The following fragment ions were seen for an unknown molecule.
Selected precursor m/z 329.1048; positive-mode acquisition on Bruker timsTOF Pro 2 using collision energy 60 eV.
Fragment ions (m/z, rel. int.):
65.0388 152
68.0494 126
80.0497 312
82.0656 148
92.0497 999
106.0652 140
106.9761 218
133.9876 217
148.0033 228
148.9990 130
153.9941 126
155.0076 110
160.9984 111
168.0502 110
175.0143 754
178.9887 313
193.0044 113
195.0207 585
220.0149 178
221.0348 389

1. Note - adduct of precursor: [M+H]+
2. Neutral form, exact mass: 328.0970
3. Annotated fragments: 221.0348 C8H8F3N2S+, 220.0149 C7H5F3N3S+, 195.0207 C6H6F3N2S+, 178.9887 C5H2F3N2S+, 175.0143 C6H5F2N2S+, 133.9876 C4H2F2NS+, 92.0497 C6H6N+, 80.0497 C5H6N+
4. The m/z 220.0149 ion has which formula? C7H5F3N3S+
5. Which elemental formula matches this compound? C14H15F3N4S
6. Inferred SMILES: FC(F)(F)c1csc(N2CCN(Cc3ccccn3)CC2)n1
